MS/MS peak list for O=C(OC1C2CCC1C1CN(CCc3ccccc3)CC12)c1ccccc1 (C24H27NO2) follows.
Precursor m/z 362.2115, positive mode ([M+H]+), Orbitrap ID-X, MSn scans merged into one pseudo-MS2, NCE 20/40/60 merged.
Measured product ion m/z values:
1) m/z 362.2112 (I 100)
2) m/z 105.0697 (I 96)
3) m/z 105.0334 (I 28)
4) m/z 103.0541 (I 29)
5) m/z 95.0490 (I 42)
6) m/z 79.0541 (I 21)
7) m/z 77.0385 (I 43)
8) m/z 51.0229 (I 38)
